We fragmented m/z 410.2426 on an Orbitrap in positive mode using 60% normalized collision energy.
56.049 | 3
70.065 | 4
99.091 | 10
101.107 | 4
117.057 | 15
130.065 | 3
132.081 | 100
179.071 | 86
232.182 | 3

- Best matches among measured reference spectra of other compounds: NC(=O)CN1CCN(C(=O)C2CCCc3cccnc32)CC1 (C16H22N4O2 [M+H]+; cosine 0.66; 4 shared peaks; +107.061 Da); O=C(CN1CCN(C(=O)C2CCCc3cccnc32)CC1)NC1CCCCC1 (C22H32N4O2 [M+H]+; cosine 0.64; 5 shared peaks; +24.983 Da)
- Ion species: [M+H]+
- Calculate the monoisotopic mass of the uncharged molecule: 409.2365
- Candidate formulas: C24H34ClF2N (+1.3 ppm), C17H36FN5OS2 (+1.9 ppm), C24H31N3O3 (-3.0 ppm); 29 CHNOPSFCl formulas within 5 ppm
- Which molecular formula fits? C24H31N3O3
- What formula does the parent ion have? C24H32N3O3+
- Which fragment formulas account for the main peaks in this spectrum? 179.071 C10H11O3+; 132.081 C9H10N+; 117.057 C8H7N+; 101.107 C5H13N2+; 99.091 C5H11N2+; 70.065 C4H8N+
- Which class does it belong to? Benzoic acids and derivatives
- Assigned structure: C1CN(Cc2ccc3c(c2)CN(C(=O)c2cc(C(C)C)c(O)cc2O)C3)CCN1C
- Substance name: Onalespib
